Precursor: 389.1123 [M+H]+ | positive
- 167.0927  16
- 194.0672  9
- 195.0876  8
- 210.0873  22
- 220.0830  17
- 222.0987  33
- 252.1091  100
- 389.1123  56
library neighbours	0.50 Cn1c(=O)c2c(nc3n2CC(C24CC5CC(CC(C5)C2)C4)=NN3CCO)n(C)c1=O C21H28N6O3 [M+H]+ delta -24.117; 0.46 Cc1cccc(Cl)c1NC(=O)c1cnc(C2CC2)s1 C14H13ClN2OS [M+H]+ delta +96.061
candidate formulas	C17H17ClN6O3 (-0.1 ppm), C23H17FN2OS (+1.2 ppm), C11H18F2N4O9 (+2.2 ppm); 83 CHNOPSFCl formulas within 5 ppm
formula	C17H17ClN6O3
precursor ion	C17H18ClN6O3+
smiles	COCCn1c2c(=O)n(C)c(=O)n(C)c2n2c(-c3ccc(Cl)cc3)nnc12
instrument	Orbitrap ID-X
collision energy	NCE 20%
